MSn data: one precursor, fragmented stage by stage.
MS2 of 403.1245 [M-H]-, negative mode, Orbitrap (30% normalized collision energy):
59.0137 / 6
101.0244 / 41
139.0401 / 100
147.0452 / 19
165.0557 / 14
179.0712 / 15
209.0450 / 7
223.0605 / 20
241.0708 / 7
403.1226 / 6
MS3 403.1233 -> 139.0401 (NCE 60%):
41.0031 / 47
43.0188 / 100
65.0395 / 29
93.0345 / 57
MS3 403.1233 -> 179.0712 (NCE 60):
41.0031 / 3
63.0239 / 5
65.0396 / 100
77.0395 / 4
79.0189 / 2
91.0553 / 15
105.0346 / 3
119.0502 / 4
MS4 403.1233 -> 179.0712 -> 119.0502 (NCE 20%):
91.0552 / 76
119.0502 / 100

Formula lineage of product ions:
C17H23O11- -(C10H16O8)-> C7H7O3-
C17H23O11- -(C7H12O8)-> C10H11O3- -(C2H4O2)-> C8H7O-
1. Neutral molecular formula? C17H24O11
2. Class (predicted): Terpene glycosides
3. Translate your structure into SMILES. COC(=O)C1=COC(OC2OC(CO)C(O)C(O)C2O)C2C(C(=O)O)CCC12
4. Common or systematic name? 11-Methylforsythide
5. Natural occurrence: Forsythia europaea
